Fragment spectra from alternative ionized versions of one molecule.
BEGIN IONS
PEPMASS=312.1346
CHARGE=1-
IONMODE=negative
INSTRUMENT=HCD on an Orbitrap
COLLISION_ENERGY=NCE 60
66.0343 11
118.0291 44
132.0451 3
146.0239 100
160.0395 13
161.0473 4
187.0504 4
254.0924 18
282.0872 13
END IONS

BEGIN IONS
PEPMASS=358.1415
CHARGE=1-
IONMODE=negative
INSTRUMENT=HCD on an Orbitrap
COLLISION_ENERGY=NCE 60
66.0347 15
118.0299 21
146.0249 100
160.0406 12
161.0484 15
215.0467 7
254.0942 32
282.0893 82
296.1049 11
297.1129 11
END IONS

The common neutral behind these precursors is 313.1419 from 312.1346 as [M-H]-, 313.1433 from 358.1415 as [M+HCOO]-.
1. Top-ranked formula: C17H19N3O3
2. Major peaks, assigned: from the [M-H]- precursor, 282.0872 C15H12N3O3-, 254.0924 C14H12N3O2-, 160.0395 C9H6NO2-, 118.0291 C7H4NO-, 66.0343 C4H4N-
3. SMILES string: COc1cc2cc(C(=O)NCCn3cccc3)[nH]c2cc1OC
